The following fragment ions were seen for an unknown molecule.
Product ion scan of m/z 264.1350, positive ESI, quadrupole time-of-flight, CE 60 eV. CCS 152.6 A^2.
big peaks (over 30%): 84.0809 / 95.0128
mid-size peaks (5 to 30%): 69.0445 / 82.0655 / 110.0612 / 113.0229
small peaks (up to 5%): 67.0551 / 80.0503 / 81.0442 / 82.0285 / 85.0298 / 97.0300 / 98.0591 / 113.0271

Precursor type [M+H]+; M(neutral) = 264.1350 - 1.0073 = 263.1277 Da.
Accurate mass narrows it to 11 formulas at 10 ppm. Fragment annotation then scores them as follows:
C10H18FN3O4 -1.6 ppm, 81%
C13H17N3O3 +2.8 ppm, 100%
C8H18ClN7O +6.0 ppm, 95%
C7H18N7O2P +6.7 ppm, 100%
Result: C13H17N3O3 (+2.8 ppm, RDBE 7). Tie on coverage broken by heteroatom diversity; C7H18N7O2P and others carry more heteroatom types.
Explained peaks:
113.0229 C5H5O3+, loss of C8H13N3
110.0612 C6H8NO+, loss of C7H10N2O2
95.0128 C5H3O2+, loss of C8H15N3O
84.0809 C5H10N+, loss of C8H8N2O3; tetrahydropyridinium (piperidine type)
82.0655 C5H8N+, loss of C8H10N2O3
In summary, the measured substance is c1ccnn1C1CCCN(C(=O)C2(C(=O)O)CC2)C1, of composition C13H17N3O3.
Stereochemistry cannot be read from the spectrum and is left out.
